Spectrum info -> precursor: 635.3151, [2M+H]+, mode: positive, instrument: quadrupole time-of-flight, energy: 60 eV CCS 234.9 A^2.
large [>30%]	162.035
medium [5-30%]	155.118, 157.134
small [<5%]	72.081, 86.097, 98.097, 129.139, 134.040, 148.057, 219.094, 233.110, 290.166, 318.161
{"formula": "C17H20FN3O2", "groups": "amide; lactam; benzene ring; indole; aryl fluoride", "smiles": "CCCN1CCCN(C(=O)c2cc3c(F)cccc3[nH]2)CC1=O", "name": "4-(4-fluoro-1H-indole-2-carbonyl)-1-propyl-1,4-diazepan-2-one"}
